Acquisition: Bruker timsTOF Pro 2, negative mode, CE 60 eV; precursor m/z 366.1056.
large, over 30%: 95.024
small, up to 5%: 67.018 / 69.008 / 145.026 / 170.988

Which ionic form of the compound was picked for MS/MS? [M-H]-
Formulas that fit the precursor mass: C25H18ClN (+0.3 ppm), C15H13N9O3 (-3.4 ppm), C17H16F3N3O3 (-4.1 ppm); 105 CHNOPSFCl formulas within 10 ppm
Q: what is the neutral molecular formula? C17H16F3N3O3
Proposed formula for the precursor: C17H15F3N3O3-
Major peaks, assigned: 95.024 C4H3N2O-
Unsaturation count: 10
Which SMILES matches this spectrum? O=C(NC1(c2cccc(C(F)(F)F)c2)CCOCC1)c1ccc(=O)[nH]n1
